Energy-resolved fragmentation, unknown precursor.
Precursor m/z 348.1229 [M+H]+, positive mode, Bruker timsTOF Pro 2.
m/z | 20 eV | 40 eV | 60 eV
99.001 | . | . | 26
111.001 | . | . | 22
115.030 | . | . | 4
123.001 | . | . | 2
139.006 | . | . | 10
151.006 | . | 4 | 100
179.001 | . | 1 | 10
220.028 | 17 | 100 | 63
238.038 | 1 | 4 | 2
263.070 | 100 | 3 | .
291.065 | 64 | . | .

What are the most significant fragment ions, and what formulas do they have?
291.065 C13H12ClN4O2+; 263.070 C12H12ClN4O+; 220.028 C10H7ClN3O+; 111.001 C6H4Cl+
What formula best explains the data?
C16H18ClN5O2
Any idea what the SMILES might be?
Cc1nc(C(=O)N(C)CC(=O)NC2CC2)nn1-c1ccccc1Cl
